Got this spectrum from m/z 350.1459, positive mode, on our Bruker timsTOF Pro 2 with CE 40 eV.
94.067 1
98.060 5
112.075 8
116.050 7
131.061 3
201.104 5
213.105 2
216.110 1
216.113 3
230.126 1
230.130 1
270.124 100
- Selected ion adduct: [M+Na]+
- Which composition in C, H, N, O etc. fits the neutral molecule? C18H21N3O3
- What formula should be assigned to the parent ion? C18H21N3NaO3+
- Compute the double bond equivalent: 10
- Which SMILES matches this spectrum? Cn1cccc1CNC(=O)C1CCCN1C(=O)c1ccccc1O
- Proper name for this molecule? 1-(2-hydroxybenzoyl)-N-[(1-methyl-1H-pyrrol-2-yl)methyl]pyrrolidine-2-carboxamide
